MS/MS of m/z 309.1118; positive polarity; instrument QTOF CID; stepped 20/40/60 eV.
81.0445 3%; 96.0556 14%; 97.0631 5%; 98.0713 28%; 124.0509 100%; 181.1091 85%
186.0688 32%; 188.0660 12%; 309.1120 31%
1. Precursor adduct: [M+H]+
2. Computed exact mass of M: 308.1040
3. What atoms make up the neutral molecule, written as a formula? C14H17ClN4O2
4. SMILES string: CC(CNC(=O)Nc1ccn(C)n1)Oc1ccc(Cl)cc1
